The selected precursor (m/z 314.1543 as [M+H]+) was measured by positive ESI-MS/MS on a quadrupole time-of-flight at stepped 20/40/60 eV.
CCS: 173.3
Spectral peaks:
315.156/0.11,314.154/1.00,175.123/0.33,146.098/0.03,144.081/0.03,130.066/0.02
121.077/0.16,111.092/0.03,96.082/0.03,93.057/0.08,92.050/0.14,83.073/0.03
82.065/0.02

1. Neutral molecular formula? C14H23N3O3S
2. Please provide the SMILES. COCCS(=O)(=O)NC1CCN(Cc2ccccn2)CC1
